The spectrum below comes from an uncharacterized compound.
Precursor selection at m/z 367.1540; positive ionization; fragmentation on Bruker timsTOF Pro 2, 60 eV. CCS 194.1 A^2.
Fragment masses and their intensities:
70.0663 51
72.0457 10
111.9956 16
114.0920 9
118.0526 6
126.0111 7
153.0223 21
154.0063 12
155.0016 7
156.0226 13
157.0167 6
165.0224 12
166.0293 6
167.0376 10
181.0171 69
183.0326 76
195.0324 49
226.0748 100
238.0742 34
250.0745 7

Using [M+H]+, the arithmetic 367.1540 - 1.0073 gives 366.1467 Da for M.
Formula: C17H23ClN4O3, +2.3 ppm, RDBE 8 (one of 92 candidates at 10 ppm).
Proposed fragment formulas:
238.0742 C11H13ClN3O+, loss of C6H11NO2
226.0748 C10H13ClN3O+, loss of C7H11NO2
195.0324 C9H8ClN2O+, loss of C8H16N2O2
183.0326 C8H8ClN2O+, loss of C9H16N2O2
181.0171 C8H6ClN2O+, loss of C9H18N2O2
154.0063 C7H5ClNO+, loss of C10H19N3O2
153.0223 C7H6ClN2+, loss of C10H18N2O3
111.9956 C5H3ClN+, loss of C12H21N3O3
70.0663 C4H8N+, loss of C13H16ClN3O3; pyrrolinium (proline/pyrrolidine immonium)
These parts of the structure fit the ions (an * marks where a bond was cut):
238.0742 *CCC(*)Nc1ncc(C(=O)N(C)C)cc1Cl
226.0748 *CC(*)Nc1ncc(C(=O)N(C)C)cc1Cl
183.0326 *c1ncc(C(=O)N(C)C)cc1Cl
181.0171 *c1ncc(C(=O)N(C)C)cc1Cl
The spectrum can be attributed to 5-chloro-N,N-dimethyl-6-{[1-(oxan-4-yl)-2-oxopyrrolidin-3-yl]amino}pyridine-3-carboxamide, C17H23ClN4O3, c1c(C(=O)N(C)C)cnc(NC2CCN(C3CCOCC3)C2=O)c1Cl.
